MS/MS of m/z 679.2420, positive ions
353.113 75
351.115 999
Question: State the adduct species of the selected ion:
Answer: [2M+Na]+
Question: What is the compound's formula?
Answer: C15H21FN2O3S
Question: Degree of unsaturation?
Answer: 6
Question: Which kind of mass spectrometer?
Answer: Bruker timsTOF Pro 2
Question: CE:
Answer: 20/40/60 eV combined
Question: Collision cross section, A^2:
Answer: 261.2
